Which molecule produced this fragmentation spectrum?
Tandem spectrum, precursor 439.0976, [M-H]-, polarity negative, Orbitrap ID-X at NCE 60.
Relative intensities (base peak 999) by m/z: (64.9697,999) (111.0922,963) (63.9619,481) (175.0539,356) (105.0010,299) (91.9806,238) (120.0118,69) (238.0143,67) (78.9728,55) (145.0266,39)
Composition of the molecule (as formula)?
C17H23F3N2O4S2
Write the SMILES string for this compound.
O=S(=O)(Cc1ccc(C(F)(F)F)cc1)NCC1CCN(S(=O)(=O)C2CC2)CC1
